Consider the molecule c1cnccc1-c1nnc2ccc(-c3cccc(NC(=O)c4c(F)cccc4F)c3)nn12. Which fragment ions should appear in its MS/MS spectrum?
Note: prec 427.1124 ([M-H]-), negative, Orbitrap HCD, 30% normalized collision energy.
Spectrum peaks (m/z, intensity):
93.0140/61 (C6H2F-); 113.0203/1000 (C6H3F2-); 169.0512/594; 287.1043/155 (C16H11N6-); 313.0835/802
